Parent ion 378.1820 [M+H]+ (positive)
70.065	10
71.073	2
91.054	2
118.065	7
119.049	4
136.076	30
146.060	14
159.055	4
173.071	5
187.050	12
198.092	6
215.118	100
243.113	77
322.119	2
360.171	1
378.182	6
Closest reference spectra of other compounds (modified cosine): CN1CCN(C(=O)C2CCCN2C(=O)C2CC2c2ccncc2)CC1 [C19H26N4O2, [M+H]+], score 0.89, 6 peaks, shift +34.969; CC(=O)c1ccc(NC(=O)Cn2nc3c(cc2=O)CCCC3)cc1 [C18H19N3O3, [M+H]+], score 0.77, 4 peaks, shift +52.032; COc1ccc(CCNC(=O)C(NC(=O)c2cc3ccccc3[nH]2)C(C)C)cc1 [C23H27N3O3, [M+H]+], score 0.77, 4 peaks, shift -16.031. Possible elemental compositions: C15H29ClN5O2P (0.0 ppm), C22H23N3O3 (+2.1 ppm), C15H31F3NO2PS (-4.8 ppm); 37 CHNOPSFCl formulas within 5 ppm. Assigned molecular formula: C22H23N3O3. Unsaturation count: 13. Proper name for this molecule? EiM08-38448. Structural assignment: CC(C)Cn1nc(CC(=O)NCC(=O)c2ccccc2)c2ccccc2c1=O. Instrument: Orbitrap ID-X. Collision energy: 30% (normalized).
